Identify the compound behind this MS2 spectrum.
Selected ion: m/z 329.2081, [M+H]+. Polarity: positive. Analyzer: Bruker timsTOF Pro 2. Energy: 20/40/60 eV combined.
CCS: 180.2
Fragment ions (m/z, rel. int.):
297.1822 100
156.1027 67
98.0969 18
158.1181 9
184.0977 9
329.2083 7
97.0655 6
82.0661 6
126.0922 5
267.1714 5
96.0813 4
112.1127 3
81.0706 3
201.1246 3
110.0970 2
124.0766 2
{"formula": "C16H28N2O5", "smiles": "C1N(C(=O)NCC2(OC)CCOCC2)CC(C)C1(C)C(=O)OC"}
